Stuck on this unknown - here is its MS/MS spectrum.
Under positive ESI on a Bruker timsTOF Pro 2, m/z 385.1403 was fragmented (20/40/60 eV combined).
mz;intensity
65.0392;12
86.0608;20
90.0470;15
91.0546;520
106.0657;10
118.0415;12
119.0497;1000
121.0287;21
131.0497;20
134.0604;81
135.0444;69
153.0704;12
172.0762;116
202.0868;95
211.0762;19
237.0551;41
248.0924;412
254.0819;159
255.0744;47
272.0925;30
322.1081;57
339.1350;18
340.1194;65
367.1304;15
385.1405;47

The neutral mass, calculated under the [M+H]+ assumption, is 385.1403 - 1.0073 = 384.1330 Da.
Considering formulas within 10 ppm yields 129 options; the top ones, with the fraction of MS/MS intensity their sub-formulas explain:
C13H20N8O4S +0.5 ppm, 96%
C11H22FN6O6P +2.0 ppm, 95%
C20H20N2O6 +2.3 ppm, 99%
C10H21FN8O5S -2.5 ppm, 91%
C18H22F2N2O3S +2.9 ppm, 93%
Preferred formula C20H20N2O6 -- +2.3 ppm, RDBE 12, strongest fragment support.
Assigned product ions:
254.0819 C15H12NO3+, loss of C5H9NO3
248.0924 C13H14NO4+, loss of C7H7NO2
172.0762 C11H10NO+, loss of C9H11NO5
119.0497 C8H7O+, loss of C12H14N2O5
91.0546 C7H7+, loss of C13H14N2O6; benzyl/tropylium
Top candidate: 4-{3-[(2-carbamoylphenoxy)methyl]benzoyl}morpholine-3-carboxylic acid, C20H20N2O6, SMILES NC(=O)c1ccccc1OCc1cccc(C(=O)N2CCOCC2C(=O)O)c1
